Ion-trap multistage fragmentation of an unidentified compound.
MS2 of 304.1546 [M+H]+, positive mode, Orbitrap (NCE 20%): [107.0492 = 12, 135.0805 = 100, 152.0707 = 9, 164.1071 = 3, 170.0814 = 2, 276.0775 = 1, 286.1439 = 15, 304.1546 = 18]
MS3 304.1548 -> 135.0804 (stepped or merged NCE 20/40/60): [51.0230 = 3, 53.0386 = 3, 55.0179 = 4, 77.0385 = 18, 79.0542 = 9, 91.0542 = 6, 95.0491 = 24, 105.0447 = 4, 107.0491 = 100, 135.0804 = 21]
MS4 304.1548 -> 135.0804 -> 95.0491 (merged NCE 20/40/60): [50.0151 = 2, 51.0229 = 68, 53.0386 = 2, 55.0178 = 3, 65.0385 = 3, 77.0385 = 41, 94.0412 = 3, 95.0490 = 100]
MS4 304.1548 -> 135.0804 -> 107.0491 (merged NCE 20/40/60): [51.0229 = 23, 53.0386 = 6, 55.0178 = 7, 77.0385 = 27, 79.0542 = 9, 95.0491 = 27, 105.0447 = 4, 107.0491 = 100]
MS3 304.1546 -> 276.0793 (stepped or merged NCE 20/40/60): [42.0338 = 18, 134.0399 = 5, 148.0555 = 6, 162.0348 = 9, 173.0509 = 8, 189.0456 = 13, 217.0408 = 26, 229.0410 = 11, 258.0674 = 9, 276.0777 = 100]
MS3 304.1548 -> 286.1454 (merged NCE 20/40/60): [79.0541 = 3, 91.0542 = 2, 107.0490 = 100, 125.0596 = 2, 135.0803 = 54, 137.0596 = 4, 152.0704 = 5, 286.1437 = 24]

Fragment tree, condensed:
C17H22NO4+ -(C8H11NO3)-> C9H11O+ -(C3H4)-> C6H7O+
C17H22NO4+ -(C8H11NO3)-> C9H11O+ -(C2H4)-> C7H7O+
C17H22NO4+ -(H2O)-> C17H20NO3+
What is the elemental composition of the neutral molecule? C17H21NO4. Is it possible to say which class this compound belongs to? Benzene and substituted derivatives / Phenethylamines. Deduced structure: CC(Cc1ccc(O)cc1)NCC(O)c1cc(O)cc(O)c1. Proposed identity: fenoterol.
